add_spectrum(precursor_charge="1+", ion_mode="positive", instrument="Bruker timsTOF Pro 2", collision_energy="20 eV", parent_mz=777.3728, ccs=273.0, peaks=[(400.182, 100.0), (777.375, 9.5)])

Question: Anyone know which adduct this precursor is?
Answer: [2M+Na]+
Question: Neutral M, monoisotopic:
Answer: 377.1915
Question: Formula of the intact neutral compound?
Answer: C20H25F2N3O2
Question: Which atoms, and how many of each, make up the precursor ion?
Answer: C40H50F4N6NaO4+
